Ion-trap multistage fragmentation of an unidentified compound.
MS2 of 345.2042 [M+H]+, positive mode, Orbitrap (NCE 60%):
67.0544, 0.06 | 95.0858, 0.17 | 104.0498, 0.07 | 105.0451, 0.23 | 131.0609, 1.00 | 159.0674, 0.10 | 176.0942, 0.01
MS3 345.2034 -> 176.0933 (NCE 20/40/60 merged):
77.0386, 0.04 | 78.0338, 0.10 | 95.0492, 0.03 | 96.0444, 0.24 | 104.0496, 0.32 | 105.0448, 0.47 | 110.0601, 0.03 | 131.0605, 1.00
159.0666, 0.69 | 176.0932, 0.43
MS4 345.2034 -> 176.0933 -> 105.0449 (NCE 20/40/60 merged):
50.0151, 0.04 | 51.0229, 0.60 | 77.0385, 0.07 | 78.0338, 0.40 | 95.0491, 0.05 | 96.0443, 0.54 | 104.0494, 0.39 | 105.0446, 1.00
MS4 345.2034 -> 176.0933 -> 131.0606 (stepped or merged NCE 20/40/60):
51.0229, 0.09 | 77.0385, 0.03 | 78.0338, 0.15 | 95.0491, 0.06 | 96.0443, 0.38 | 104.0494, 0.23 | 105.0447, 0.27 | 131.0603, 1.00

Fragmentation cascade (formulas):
C17H25N6O2+ -(C9H15NO2)-> C8H10N5+ -(C2H5N3)-> C6H5N2+
C17H25N6O2+ -(C9H15NO2)-> C8H10N5+ -(H3N3)-> C8H7N2+
formula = C17H24N6O2
smiles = [nH]1nc(-c2ccccn2)nc1CNC(=O)NC1(CCOC)CCCC1
